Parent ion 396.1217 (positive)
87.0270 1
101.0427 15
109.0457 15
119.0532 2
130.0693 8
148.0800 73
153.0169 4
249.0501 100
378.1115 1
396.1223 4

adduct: [M+H]+
candidate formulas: C18H22FN3O2S2 (+1.7 ppm), C19H23Cl2N3O2 (-5.8 ppm), C14H20ClF2N5O4 (-7.0 ppm), C11H23ClFN3O9 (+9.5 ppm); 154 CHNOPSFCl formulas within 10 ppm
formula: C18H22FN3O2S2
diagnostic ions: 109.0457 = fluorobenzyl
rdbe: 9
smiles: Cc1nc(NC(=O)N2CCS(=O)CC(C)C2)sc1Cc1ccccc1F
instrument: Bruker timsTOF Pro 2
collision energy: stepped 20/40/60 eV
ccs: 193.0
